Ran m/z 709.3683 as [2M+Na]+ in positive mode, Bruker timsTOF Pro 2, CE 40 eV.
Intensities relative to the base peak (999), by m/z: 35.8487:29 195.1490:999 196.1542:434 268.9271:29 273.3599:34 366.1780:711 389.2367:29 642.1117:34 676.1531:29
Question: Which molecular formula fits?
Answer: C19H25N3O3
Question: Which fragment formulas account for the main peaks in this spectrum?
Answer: 366.1780 C19H25N3NaO3+; 195.1490 C11H19N2O+
Question: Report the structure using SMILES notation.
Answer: COc1cc(C#N)ccc1OCC(=O)N1CCCC1CN1CCCC1
